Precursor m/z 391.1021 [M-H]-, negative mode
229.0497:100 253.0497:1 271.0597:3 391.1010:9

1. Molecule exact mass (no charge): 392.1107
2. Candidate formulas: C20H21FO5S (0.0 ppm), C22H18FN2O2P (+1.0 ppm), C12H25FN2O7S2 (+1.7 ppm), C13H13FN10O4 (-2.9 ppm), C19H20O9 (-3.5 ppm); 88 CHNOPSFCl formulas within 5 ppm
3. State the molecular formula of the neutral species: C19H20O9
4. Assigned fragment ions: 229.0497 C13H9O4-
5. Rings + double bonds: 10
6. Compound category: Carbohydrates and carbohydrate conjugates
7. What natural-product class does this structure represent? Polyketides > Phloroglucinols > Acyl phloroglucinols
8. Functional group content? ketone; phenol; alcohol; glycoside; benzene ring
9. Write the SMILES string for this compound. O=C(c1ccccc1)c1c(O)cc(O)cc1OC1OC(CO)C(O)C(O)C1O
10. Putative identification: garcimangosone D
11. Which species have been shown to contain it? Asemeia floribunda, Hypericum thasium, Hypericum sampsonii
12. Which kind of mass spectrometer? Orbitrap ID-X
13. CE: NCE 20%
